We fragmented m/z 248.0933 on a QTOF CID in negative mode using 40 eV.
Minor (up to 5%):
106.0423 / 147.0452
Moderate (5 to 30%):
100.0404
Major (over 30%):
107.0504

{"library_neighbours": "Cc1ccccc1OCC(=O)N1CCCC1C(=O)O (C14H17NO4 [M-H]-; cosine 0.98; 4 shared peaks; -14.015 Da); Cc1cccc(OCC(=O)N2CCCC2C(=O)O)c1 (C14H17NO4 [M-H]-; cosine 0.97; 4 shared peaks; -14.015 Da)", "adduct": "[M-H]-", "formula": "C13H15NO4", "smiles": "O=C(O)C1(NC(=O)COc2ccccc2C)CC1"}
